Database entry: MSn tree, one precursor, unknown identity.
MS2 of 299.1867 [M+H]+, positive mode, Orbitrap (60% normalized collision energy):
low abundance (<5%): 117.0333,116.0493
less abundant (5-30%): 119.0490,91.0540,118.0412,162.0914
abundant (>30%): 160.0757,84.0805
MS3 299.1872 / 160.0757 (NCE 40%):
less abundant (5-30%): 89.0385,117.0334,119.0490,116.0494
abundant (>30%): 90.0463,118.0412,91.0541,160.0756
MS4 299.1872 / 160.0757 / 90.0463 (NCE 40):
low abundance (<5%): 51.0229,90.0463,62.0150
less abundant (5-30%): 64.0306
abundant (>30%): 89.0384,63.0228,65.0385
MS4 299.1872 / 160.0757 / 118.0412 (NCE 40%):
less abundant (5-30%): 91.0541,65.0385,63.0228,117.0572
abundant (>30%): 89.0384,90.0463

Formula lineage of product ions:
C17H23N4O+, minus C7H13N3 gives C10H10NO+, minus C3H4NO gives C7H6+
C17H23N4O+, minus C7H13N3 gives C10H10NO+, minus C2H4N gives C8H6O+
Q: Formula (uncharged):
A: C17H22N4O
Q: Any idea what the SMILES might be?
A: O=C(NCCN1CCCC1)c1cccc(Cn2ccnc2)c1
